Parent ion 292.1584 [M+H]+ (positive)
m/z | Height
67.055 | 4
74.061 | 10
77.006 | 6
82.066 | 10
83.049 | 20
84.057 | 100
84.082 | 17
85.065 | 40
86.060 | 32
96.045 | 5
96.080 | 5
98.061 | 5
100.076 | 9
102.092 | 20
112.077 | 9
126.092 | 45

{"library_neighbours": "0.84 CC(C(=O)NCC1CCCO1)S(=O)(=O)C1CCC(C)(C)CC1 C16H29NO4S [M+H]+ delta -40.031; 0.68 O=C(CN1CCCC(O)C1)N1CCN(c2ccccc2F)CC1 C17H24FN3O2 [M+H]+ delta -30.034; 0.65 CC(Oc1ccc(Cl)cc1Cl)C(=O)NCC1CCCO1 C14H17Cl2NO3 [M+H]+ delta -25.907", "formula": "C13H25NO4S", "precursor_ion": "C13H26NO4S+", "fragments": "126.092 C7H12NO+, 85.065 C5H9O+, 84.057 C5H8O+", "smiles": "CC(C)(C)CS(=O)(=O)C(C)C(=O)NCC1CCCO1", "instrument": "Bruker timsTOF Pro 2", "collision_energy": "60 eV", "ccs": "167.8"}
